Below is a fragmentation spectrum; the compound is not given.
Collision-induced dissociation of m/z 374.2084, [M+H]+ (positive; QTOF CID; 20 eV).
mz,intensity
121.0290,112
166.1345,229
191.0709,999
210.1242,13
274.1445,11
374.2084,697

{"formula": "C20H27N3O4", "smiles": "O=C(c1ccc(OC2CCOC2)cc1)N1CCC(N2CCCNC2=O)CC1", "name": "1-{1-[4-(oxolan-3-yloxy)benzoyl]piperidin-4-yl}-1,3-diazinan-2-one"}
